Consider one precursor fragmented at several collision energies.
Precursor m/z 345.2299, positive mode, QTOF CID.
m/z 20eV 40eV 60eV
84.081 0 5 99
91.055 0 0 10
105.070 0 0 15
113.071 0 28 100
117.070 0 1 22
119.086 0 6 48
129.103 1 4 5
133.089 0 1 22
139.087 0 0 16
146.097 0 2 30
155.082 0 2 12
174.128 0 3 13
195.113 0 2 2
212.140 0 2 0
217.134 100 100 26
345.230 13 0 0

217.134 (C13H17N2O+) is most intense at low collision energy but is overtaken by 113.071 (C5H9N2O+) at high collision energy.
adduct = [M+H]+
fragments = 217.134 C13H17N2O+, 174.128 C12H16N+, 155.082 C7H11N2O2+, 146.097 C10H12N+, 139.087 C7H11N2O+, 133.089 C9H11N+, 119.086 C9H11+, 117.070 C9H9+
formula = C19H28N4O2
smiles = O=C(NCCCN1CCc2ccccc2C1)NC1CCCCNC1=O
